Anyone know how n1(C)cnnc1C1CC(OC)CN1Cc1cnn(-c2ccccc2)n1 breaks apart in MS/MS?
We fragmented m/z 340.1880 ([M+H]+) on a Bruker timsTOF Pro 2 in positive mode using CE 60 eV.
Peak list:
mz 158.0717 intens 37
mz 131.0609 intens 2
mz 103.0548 intens 100
mz 102.0468 intens 2
mz 91.0422 intens 2
mz 77.0391 intens 19
